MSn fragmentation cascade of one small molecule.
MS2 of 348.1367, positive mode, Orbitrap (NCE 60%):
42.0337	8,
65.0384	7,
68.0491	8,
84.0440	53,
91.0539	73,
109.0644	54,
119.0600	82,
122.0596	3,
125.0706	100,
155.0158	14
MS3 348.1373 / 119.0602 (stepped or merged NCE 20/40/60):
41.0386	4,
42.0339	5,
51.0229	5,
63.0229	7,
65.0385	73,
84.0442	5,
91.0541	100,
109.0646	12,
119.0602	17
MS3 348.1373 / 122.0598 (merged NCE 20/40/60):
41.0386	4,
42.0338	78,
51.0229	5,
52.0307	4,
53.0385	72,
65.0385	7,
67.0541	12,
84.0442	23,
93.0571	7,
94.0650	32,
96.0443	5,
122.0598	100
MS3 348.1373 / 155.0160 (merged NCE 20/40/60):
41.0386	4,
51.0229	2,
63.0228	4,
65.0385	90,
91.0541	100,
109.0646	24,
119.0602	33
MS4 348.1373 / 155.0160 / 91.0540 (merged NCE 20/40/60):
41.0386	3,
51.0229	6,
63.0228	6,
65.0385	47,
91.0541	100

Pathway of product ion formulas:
C17H22N3O3S+, minus C10H15NO3S gives C7H7N2+
C17H22N3O3S+, minus C10H14N2O2S gives C7H8NO+
C17H22N3O3S+, minus C10H15N3O gives C7H7O2S+, minus O2S gives C7H7+
- Which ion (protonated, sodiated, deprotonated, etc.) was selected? [M+H]+
- What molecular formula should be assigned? C17H21N3O3S
- Translate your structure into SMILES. Cc1ccc(S(=O)(=O)N2CCC(Oc3cc(C)nc(C)n3)C2)cc1
- Any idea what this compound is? 2,4-dimethyl-6-{[1-(4-methylbenzenesulfonyl)pyrrolidin-3-yl]oxy}pyrimidine
